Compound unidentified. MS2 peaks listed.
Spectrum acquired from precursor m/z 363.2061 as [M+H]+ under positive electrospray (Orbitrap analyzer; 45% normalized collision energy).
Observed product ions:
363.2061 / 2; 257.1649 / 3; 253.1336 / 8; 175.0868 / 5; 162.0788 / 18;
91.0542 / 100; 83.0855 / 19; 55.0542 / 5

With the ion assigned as [M+H]+, the free molecule has mass 363.2061 - 1.0073 = 362.1988.
Only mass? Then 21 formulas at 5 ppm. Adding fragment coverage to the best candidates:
C23H26N2O2 -1.7 ppm, 100%
C14H28FN6O2P -2.0 ppm, 100%
C16H23FN8O +2.6 ppm, 100%
Equal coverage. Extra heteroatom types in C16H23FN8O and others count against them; C23H26N2O2 stands (-1.7 ppm, RDBE 12).
Main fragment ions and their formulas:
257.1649 C16H21N2O+, loss of C7H6O
253.1336 C16H17N2O+, loss of C7H10O
175.0868 C10H11N2O+, loss of C13H16O
162.0788 C9H10N2O+, loss of C14H17O
91.0542 C7H7+, loss of C16H20N2O2; benzyl/tropylium
83.0855 C6H11+, loss of C17H16N2O2
55.0542 C4H7+, loss of C19H20N2O2
Identified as N(C(=O)C1CCCCC1)c1ccc2c(c1)CCC(=O)N2Cc1ccccc1 (molecular formula C23H26N2O2).
